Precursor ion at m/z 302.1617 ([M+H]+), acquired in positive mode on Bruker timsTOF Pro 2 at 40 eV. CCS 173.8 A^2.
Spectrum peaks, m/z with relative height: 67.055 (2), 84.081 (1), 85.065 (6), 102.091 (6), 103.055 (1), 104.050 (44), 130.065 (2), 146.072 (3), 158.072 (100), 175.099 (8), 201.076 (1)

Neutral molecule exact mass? 301.1539. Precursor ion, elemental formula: C15H20N5O2+. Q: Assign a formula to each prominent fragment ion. 175.099 C9H11N4+, 158.072 C9H8N3+, 102.091 C5H12NO+, 85.065 C5H9O+. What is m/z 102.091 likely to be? C5H12NO+. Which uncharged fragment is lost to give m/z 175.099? C6H9NO2. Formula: C15H19N5O2. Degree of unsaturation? 9. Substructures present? urea; benzene ring. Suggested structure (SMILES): O=C(NCc1nc(-c2ccccc2)n[nH]1)NCC1CCCO1.
